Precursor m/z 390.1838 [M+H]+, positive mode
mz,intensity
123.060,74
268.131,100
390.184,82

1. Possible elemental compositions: C15H28ClN7OS (+0.2 ppm), C21H20FN7 (+0.3 ppm), C13H21F6N7 (+0.7 ppm), C19H29ClFNO4 (-1.0 ppm), C12H26ClF2N7O3 (+3.0 ppm); 48 CHNOPSFCl formulas within 5 ppm
2. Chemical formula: C21H20FN7
3. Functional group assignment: benzene ring; pyridine; pyrazole; aryl fluoride
4. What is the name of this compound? ilginatinib
5. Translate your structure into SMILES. CC(Nc1cc(-c2cnn(C)c2)cc(Nc2cnccn2)n1)c1ccc(F)cc1
6. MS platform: Orbitrap ID-X
7. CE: NCE 20
